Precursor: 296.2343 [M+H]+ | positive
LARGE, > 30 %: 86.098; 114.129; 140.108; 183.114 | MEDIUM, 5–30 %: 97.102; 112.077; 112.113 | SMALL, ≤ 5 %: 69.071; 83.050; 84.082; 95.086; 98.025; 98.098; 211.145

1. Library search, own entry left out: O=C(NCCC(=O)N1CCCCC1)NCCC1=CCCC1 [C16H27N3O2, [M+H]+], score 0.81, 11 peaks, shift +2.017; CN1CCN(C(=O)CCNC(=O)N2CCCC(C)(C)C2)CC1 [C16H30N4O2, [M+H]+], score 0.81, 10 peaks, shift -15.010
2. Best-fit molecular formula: C16H29N3O2
3. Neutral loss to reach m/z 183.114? C7H15N
4. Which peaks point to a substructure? 84.082 = tetrahydropyridinium (piperidine type)
5. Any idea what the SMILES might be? CC1CC(C)CN(C(=O)NCCC(=O)N2CCCCC2)C1
6. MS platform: Bruker timsTOF Pro 2
7. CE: 40 eV
8. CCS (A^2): 178.1
